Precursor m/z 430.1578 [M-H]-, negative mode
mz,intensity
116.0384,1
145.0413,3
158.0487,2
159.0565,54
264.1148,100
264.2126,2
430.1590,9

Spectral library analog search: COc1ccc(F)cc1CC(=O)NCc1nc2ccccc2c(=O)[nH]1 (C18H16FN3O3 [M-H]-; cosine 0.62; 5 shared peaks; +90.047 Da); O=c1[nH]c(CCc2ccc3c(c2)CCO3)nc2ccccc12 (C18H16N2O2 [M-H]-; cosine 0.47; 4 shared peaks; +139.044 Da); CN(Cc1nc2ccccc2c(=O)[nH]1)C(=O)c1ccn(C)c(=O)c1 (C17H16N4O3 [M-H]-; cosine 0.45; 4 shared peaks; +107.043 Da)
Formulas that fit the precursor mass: C25H22FN3O3 (+1.3 ppm), C17H23F2N5O6 (+8.0 ppm), C26H20F3N3 (+9.6 ppm); 164 CHNOPSFCl formulas within 10 ppm
Formula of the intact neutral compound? C25H22FN3O3
Compound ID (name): N-benzyl-2-(3-fluoro-4-methoxyphenyl)-N-[(4-oxo-3,4-dihydroquinazolin-2-yl)methyl]acetamide
Annotated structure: COc1ccc(CC(=O)N(Cc2ccccc2)Cc2nc3ccccc3c(=O)[nH]2)cc1F
Instrument: Bruker timsTOF Pro 2
CE: 20/40/60 eV combined
CCS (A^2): 205.5
